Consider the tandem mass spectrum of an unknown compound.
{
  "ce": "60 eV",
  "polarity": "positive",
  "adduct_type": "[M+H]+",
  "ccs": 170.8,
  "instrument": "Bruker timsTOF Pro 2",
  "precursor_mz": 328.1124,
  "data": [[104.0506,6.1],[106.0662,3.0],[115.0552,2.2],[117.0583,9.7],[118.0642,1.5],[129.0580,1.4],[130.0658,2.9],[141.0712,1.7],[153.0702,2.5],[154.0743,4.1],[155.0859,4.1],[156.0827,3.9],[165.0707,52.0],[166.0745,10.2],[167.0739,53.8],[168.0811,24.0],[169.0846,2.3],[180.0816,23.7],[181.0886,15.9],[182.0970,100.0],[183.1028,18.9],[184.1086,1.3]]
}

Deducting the [M+H]+ adduct from the precursor gives 328.1124 - 1.0073 = 327.1051 Da.
Formula: C17H17N3O2S, +3.0 ppm, RDBE 11 (one of 58 candidates at 10 ppm).
What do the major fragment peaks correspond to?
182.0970 C13H12N+, loss of C4H6N2O2S
181.0886 C13H11N+, loss of C4H7N2O2S
180.0816 C13H10N+, loss of C4H8N2O2S
167.0739 C12H9N+, loss of C5H9N2O2S
165.0707 C13H9+, loss of C4H9N3O2S
155.0859 C12H11+, loss of C5H7N3O2S
106.0662 C7H8N+, loss of C10H10N2O2S
104.0506 C7H6N+, loss of C10H12N2O2S
Candidate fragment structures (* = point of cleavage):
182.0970 *N(C)c1ccccc1-c1ccccc1
181.0886 *N(C)c1ccccc1-c1ccccc1
180.0816 *N(C)c1ccccc1-c1ccccc1
167.0739 *N(*)c1ccccc1-c1ccccc1
These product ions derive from CN(c1ccccc1-c1ccccc1)S(=O)(=O)c1cn(C)cn1, molecular formula C17H17N3O2S.
Similar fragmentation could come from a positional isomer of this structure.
